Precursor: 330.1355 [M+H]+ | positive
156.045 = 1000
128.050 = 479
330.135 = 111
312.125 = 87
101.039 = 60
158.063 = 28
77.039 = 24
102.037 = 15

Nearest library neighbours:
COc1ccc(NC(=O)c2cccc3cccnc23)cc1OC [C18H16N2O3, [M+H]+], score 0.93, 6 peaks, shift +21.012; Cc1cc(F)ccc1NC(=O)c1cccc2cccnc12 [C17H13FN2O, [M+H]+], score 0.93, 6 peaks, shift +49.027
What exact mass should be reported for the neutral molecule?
329.1277
Proposed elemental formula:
C19H15N5O
Losses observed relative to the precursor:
H2O (water) to 312.125
Tentative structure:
Cn1cnc(-c2cccc(NC(=O)c3cccc4cccnc34)c2)n1
Structure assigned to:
N-[3-(1-methyl-1H-1,2,4-triazol-3-yl)phenyl]quinoline-8-carboxamide
Instrument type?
Bruker timsTOF Pro 2
Which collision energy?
20/40/60 eV combined
Collision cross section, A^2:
183.9
